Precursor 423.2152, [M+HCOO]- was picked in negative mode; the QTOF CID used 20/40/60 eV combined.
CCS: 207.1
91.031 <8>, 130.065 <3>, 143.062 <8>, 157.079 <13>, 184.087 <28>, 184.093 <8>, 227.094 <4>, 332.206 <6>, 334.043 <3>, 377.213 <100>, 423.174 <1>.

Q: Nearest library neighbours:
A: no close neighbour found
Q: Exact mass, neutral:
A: 378.2168
Q: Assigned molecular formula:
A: C21H26N6O
Q: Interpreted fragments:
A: 377.213 C21H25N6O-; 157.079 C10H9N2-; 91.031 C5H3N2-
Q: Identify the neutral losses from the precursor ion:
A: CH2O2 (formic acid from the adduct) to 377.213
Q: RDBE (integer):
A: 12
Q: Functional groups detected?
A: urea, benzene ring, pyrazole
Q: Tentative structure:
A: CCC(NC(=O)N1Cc2cnn(-c3ccccc3)c2C1)c1c(C)nn(C)c1C
Q: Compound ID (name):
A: 1-phenyl-N-[1-(1,3,5-trimethyl-1H-pyrazol-4-yl)propyl]-1H,4H,5H,6H-pyrrolo[3,4-c]pyrazole-5-carboxamide
